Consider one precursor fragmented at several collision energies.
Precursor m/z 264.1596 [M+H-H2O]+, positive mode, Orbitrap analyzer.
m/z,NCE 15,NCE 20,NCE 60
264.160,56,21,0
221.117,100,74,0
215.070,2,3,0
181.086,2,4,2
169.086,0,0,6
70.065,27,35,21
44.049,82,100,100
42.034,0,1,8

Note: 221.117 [C13H17O3+] is the top peak at low CE, replaced by 44.049 [C2H6N+] once the energy is high.
What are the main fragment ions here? 221.117 C13H17O3+, 70.065 C4H8N+, 44.049 C2H6N+. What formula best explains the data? C15H23NO4. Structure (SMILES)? COc1cc(OC)c(C2CCN(C)CC2O)c(OC)c1.
